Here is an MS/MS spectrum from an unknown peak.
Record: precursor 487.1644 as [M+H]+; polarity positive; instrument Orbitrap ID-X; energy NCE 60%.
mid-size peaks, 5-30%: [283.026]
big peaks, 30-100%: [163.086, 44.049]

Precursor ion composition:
C26H24ClN6O2+
Which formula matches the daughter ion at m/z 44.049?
C2H6N+
Determine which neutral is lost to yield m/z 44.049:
C24H18ClN5O2
What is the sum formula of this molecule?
C26H23ClN6O2
Hydrogen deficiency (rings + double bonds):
18
Substructures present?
amide; benzene ring; aryl chloride
What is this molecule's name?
Wander
Resolved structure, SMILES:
O=C(Nc1ccc(C2=NCCN2)cc1)c1ccc(C(=O)Nc2ccc(C3=NCCN3)cc2)c(Cl)c1
